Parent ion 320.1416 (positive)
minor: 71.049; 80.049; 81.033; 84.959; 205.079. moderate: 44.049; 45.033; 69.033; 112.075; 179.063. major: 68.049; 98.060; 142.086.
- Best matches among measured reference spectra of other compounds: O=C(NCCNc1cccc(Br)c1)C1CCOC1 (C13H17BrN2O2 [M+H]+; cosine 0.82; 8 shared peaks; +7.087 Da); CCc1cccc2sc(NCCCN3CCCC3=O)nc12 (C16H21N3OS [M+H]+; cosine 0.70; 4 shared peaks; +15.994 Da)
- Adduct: [M+H]+
- Exact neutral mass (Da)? 319.1354
- What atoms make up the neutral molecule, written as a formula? C16H21N3O2S
- Which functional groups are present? amide; thiophene; pyrazole
- Predicted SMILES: Cc1nn(CCNC(=O)C2CCOC2)c(C)c1-c1cccs1
- Instrument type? Orbitrap ID-X
- Collision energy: NCE 60
